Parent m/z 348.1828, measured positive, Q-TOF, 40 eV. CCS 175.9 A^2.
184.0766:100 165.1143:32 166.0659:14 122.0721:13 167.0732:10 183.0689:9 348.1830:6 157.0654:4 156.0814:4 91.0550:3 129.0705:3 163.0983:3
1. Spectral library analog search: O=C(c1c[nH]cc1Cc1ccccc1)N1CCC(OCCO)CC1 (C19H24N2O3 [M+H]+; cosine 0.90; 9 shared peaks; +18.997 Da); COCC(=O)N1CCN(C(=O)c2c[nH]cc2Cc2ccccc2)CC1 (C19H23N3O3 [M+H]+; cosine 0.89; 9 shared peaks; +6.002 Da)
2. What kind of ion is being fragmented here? [M+H]+
3. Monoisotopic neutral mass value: 347.1746
4. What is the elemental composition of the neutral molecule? C20H21N5O
5. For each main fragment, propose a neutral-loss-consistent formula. 184.0766 C12H10NO+; 167.0732 C12H9N+; 166.0659 C12H8N+; 165.1143 C8H13N4+; 156.0814 C11H10N+; 122.0721 C6H8N3+; 91.0550 C7H7+
6. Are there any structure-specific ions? 91.0550 = benzyl/tropylium
7. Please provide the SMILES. O=C(c1c[nH]cc1Cc1ccccc1)N1CCn2c(nnc2C2CC2)C1
8. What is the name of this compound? 3-benzyl-4-{3-cyclopropyl-5H,6H,7H,8H-[1,2,4]triazolo[4,3-a]pyrazine-7-carbonyl}-1H-pyrrole
